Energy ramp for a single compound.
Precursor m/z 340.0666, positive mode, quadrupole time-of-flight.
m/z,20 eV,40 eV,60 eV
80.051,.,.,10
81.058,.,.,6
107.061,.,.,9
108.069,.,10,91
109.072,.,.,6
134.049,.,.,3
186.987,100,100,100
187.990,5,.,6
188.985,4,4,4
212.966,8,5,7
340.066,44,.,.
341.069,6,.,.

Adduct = [M+H]+
Fragments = 186.987 C6H8BrN2+, 108.069 C6H8N2+, 80.051 C5H6N+
Formula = C14H18BrN3O2
Name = rac-1-(3-bromo-2-methylpyridin-4-yl)-3-[(2R,3S)-2-cyclopropyloxolan-3-yl]urea
Smiles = Cc1nccc(NC(=O)NC2CCOC2C2CC2)c1Br
